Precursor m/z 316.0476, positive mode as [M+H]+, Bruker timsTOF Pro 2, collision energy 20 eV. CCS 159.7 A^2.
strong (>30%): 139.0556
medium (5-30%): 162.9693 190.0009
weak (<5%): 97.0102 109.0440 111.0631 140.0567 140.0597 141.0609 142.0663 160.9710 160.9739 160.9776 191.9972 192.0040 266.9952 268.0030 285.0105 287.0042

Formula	C13H14FNO3S2
Fragments	139.0556 C8H8FO+
Diagnostic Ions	109.0440 = fluorobenzyl
Smiles	COc1ccc(F)cc1CN(C)S(=O)(=O)c1cccs1
